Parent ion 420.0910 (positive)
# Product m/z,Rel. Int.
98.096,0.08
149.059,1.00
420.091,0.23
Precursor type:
[M+H]+
Deduce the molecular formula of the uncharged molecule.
C19H22BrN3O3
Q: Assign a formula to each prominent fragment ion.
149.059 C9H9O2+; 98.096 C6H12N+
double_bond_equivalents:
10
SMILES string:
Brc1cnc(OCC2CCCN(Cc3ccc4c(c3)OCCO4)C2)nc1
Which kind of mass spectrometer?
Orbitrap ID-X
Energy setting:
NCE 20%
